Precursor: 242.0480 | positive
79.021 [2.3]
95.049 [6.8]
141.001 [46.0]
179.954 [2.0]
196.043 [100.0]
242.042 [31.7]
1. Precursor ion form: [M+H]+
2. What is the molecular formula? C10H11NO4S
3. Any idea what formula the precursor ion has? C10H12NO4S+
4. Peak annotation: 196.043 C9H10NO2S+, 141.001 C6H5O2S+
5. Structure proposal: O=S(=O)(c1ccccc1)N1CCC1C(=O)O
6. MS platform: Orbitrap ID-X
7. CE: NCE 20%
